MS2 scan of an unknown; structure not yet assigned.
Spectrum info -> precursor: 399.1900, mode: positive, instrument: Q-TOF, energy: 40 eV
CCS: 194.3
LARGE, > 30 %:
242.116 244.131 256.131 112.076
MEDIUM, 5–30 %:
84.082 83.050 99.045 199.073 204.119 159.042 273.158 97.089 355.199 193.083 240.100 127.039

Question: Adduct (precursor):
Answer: [M+H]+
Question: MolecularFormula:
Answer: C20H25F3N2O3
Question: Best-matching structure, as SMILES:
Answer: CN1CCCC(CNC(=O)C2(C(=O)O)CCC2)C1c1ccc(C(F)(F)F)cc1
